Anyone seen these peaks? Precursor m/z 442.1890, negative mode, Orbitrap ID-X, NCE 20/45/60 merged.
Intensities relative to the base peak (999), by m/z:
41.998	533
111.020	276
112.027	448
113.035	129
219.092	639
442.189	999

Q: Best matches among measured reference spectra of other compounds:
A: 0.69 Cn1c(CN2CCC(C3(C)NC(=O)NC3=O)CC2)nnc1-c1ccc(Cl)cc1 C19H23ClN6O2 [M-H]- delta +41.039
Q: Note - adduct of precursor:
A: [M-H]-
Q: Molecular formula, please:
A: C25H25N5O3
Q: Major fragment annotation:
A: 219.092 C15H11N2-, 113.035 C4H5N2O2-, 111.020 C4H3N2O2-, 41.998 CNO-
Q: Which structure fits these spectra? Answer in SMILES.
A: Cc1ccc2nc(-c3cccnc3)cc(C(=O)N3CCCC3CC3(C)NC(=O)NC3=O)c2c1
